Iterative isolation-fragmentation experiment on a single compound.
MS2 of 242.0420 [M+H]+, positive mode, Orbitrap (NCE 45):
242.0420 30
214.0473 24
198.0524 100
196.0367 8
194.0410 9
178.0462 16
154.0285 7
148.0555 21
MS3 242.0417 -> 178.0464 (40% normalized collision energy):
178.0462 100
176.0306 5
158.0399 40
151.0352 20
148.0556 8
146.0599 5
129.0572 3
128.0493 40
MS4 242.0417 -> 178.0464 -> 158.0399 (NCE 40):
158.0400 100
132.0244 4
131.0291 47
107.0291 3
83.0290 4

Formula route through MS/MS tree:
C11H7F3NO2+ -(CHFO2)-> C10H6F2N+ -(FH)-> C10H5FN+
1. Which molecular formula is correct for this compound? C11H6F3NO2
2. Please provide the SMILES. O=C(O)c1cnc2ccccc2c1C(F)(F)F
